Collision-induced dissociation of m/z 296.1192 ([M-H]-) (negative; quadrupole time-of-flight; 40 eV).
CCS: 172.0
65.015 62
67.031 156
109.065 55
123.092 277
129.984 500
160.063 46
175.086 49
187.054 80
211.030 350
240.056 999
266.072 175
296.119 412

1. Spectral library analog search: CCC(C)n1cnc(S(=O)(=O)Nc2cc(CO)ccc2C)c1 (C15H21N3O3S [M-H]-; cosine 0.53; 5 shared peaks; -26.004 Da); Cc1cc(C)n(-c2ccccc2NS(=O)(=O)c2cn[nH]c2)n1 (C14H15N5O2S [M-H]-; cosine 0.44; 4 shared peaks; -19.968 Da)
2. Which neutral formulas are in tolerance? C20H15N3 (-0.4 ppm), C12H19N5O2S (+1.8 ppm), C10H21FN3O4P (+3.7 ppm), C11H24ClN3O2S (-4.4 ppm), C19H20ClN (-6.6 ppm); 26 CHNOPSFCl formulas within 10 ppm
3. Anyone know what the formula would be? C12H19N5O2S
4. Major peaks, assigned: 240.056 C8H10N5O2S-, 211.030 C7H7N4O2S-, 123.092 C7H11N2-
5. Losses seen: C4H8 (butene) to 240.056
6. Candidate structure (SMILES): Cc1cc(NS(=O)(=O)c2cnn(C(C)(C)C)c2)n(C)n1
